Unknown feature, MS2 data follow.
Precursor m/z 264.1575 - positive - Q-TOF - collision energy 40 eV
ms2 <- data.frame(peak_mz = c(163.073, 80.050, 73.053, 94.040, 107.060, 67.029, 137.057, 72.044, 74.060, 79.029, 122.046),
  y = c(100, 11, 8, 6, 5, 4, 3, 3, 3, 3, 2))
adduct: [M+H]+
precursor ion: C11H18N7O+
formula: C11H17N7O
smiles: CC(Nc1ccc2nnnn2n1)C(=O)NC(C)(C)C
